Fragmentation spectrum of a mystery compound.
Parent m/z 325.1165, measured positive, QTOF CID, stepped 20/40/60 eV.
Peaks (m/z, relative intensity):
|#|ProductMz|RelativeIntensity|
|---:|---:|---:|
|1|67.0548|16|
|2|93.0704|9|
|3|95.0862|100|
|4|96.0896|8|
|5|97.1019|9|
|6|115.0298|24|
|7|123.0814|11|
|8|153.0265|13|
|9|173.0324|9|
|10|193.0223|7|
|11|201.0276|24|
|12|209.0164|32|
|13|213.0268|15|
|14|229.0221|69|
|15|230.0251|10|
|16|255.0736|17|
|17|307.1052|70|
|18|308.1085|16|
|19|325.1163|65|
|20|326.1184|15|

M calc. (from [M+H]+): 325.1165 - 1.0073 = 324.1092 Da
Taking C16H15F3N2O2 from the 63 candidates at 10 ppm (+2.0 ppm error, RDBE 9).
Formulas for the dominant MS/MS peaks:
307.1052 C16H14F3N2O+, loss of water (H2O)
255.0736 C12H10F3N2O+, loss of C4H6O
229.0221 C9H4F3N2O2+, loss of C7H12
209.0164 C9H3F2N2O2+, loss of C7H13F
201.0276 C8H4F3N2O+, loss of C8H12O
95.0862 C7H11+, loss of C9H5F3N2O2
67.0548 C5H7+, loss of C11H9F3N2O2
Conclusion: 2,2-dicyclopropyl-N-[2-(trifluoromethyl)-1,3-benzoxazol-4-yl]acetamide, C16H15F3N2O2, O=C(Nc1cccc2oc(C(F)(F)F)nc12)C(C1CC1)C1CC1.
